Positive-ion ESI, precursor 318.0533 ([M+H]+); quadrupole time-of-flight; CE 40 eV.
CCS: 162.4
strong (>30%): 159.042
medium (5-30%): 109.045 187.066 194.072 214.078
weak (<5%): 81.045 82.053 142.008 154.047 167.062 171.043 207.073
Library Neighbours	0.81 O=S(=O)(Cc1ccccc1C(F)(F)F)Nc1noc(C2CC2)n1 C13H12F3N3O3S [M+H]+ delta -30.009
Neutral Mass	317.0446
Formula	C12H10F3N3O2S
Smiles	O=S(=O)(Cc1ccccc1C(F)(F)F)Nc1cnccn1
